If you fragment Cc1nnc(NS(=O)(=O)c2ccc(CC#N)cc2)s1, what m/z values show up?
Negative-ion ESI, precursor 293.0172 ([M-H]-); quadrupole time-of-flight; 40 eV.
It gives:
**High (over 30%)** 116.0511 [C8H6N-],220.0189
**Mid (5 to 30%)** 103.9695,131.0378,145.0407,155.0491,156.0575,180.0118 [C8H6NO2S-]
**Low (up to 5%)** 115.0434 [C8H5N-],179.0041,179.0076,211.9833
